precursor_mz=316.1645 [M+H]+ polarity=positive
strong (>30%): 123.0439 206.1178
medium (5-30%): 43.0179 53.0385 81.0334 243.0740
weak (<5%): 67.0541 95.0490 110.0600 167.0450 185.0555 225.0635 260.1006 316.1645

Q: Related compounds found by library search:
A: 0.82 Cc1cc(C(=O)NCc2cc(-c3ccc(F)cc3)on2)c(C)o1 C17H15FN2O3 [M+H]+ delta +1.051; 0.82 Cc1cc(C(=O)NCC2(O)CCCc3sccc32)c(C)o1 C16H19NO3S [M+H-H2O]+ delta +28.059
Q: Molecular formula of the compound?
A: C17H21N3O3
Q: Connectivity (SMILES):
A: Cc1ccc(OC2CCCN(C(=O)c3cc(C)oc3C)C2)nn1
Q: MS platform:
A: Orbitrap ID-X, MSn scans merged into one pseudo-MS2
Q: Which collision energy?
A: NCE 15/20/30/40/60 merged
